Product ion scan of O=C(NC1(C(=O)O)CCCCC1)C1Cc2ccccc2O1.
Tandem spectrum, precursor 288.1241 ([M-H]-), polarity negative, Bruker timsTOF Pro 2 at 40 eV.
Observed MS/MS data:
119.0498 = 100% (C8H7O-), 147.0447 = 44% (C9H7O2-), 182.0817 = 34% (C9H12NO3-), 142.0869 = 18% (C7H12NO2-), 117.0344 = 9% (C8H5O-),
106.0428 = 8% (C7H6O-), 181.0739 = 5% (C9H11NO3-), 202.1228 = 4% (C13H16NO-)
